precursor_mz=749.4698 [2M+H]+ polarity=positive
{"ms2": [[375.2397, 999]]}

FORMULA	C20H30N4O3
FRAGMENTS	375.2397 C20H31N4O3+
INSTRUMENT	Bruker timsTOF Pro 2
COLLISION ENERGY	20 eV
CCS	266.8
